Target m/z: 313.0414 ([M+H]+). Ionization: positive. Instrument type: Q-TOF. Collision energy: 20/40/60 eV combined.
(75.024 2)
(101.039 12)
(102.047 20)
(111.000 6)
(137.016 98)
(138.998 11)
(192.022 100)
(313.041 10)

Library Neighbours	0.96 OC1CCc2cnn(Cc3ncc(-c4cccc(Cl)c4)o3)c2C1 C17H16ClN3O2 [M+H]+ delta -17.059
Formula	C13H13ClN2O3S
Precursor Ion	C13H14ClN2O3S+
Smiles	c1(-c2cccc(Cl)c2)cnc(CN2CCCS2(=O)=O)o1
